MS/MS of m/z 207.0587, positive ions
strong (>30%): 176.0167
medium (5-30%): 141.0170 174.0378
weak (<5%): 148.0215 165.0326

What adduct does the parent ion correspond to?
[M+H]+
Proposed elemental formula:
C10H10N2OS
Precursor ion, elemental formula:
C10H11N2OS+
Main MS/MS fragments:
176.0167 C9H6NOS+, 148.0215 C8H6NS+
Unsaturation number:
7
MS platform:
Orbitrap ID-X
CE:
20% (normalized)
